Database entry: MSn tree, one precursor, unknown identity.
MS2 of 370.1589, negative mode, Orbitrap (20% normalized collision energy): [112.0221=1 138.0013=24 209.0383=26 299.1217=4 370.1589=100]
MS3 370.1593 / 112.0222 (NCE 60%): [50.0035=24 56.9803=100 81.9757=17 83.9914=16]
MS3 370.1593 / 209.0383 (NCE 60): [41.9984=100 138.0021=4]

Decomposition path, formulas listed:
C20H24N3O2S-, minus C15H18N2O2 gives C5H6NS-
C20H24N3O2S-, minus C11H15N gives C9H9N2O2S-
adduct: [M-H]-
formula: C20H25N3O2S
smiles: O=C(NCC)c1cc(NC(=O)N2CCCC2c2cccc(C)c2)c(C)s1
